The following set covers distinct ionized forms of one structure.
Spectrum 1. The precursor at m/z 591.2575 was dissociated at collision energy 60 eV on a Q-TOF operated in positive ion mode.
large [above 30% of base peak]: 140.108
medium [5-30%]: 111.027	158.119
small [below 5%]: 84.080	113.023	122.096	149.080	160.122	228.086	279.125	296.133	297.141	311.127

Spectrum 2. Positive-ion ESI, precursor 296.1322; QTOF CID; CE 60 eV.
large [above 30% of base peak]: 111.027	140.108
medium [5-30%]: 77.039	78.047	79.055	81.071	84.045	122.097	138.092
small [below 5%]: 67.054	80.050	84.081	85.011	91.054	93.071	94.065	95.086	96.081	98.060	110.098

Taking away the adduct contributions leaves 295.1251 from 591.2575 as [2M+H]+; 295.1249 from 296.1322 as [M+H]+.
What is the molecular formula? C15H21NO3S
Annotated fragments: from the [M+H]+ precursor, 140.108 C8H14NO+; 111.027 C6H7S+; 84.045 C4H6NO+; 78.047 C6H6+; 77.039 C6H5+
Q: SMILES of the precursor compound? Cc1ccc(CC(=O)N2CCCCC2CCC(=O)O)s1
